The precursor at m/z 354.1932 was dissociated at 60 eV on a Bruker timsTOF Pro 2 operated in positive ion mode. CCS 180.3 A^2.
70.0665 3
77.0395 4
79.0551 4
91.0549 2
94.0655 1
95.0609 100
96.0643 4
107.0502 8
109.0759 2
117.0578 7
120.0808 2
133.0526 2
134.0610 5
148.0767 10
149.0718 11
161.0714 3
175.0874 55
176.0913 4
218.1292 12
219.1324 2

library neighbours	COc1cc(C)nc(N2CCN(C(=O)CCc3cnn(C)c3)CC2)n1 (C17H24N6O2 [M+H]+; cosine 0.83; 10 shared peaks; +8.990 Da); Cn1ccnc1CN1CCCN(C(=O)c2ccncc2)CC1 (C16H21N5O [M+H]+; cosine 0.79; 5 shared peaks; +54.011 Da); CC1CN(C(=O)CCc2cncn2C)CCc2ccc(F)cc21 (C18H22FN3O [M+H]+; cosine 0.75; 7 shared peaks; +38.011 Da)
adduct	[M+H]+
formula	C19H23N5O2
smiles	C(CC(=O)N1CCN(c2nc3cc(C)ccc3o2)CC1)c1cnn(C)c1
